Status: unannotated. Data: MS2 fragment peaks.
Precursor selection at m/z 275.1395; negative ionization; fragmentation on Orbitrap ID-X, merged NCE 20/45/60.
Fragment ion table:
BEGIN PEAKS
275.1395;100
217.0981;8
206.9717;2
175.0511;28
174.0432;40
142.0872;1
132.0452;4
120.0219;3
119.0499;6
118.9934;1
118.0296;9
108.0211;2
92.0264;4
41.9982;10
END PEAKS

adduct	[M-H]-
fragments	217.0981 C12H13N2O2-; 175.0511 C9H7N2O2-; 174.0432 C9H6N2O2-; 132.0452 C8H6NO-; 118.0296 C7H4NO-; 41.9982 CNO-
diagnostic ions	41.9982 = cyanate
formula	C15H20N2O3
groups	amide, alcohol, benzene ring
smiles	CC(C)(O)C(C)(C)NC(=O)Cc1noc2ccccc12
